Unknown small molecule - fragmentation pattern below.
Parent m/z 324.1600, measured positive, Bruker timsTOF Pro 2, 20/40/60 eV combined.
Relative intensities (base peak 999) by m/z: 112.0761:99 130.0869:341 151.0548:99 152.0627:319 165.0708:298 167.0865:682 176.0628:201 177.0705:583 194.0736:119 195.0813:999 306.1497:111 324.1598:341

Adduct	[M+H]+
Precursor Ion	C20H22NO3+
Formula	C20H21NO3
Rdbe	11
Groups	carboxylic acid, amide, benzene ring, piperidine
Smiles	O=C(O)C1CCCN(C(=O)C2CC2c2ccc3ccccc3c2)C1
